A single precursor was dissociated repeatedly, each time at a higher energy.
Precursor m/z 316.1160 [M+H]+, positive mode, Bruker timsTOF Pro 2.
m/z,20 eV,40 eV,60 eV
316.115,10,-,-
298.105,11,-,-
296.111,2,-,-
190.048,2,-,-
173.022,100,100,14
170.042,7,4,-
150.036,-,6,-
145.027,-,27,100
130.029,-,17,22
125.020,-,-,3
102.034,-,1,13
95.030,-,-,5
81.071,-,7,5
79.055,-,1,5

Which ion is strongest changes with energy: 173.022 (C8H4F3O+) at the low end, 145.027 (C7H4F3+) at the high end.
formula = C15H16F3NO3
smiles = C1CC(NC(=O)c2ccccc2C(F)(F)F)CCC1C(=O)O
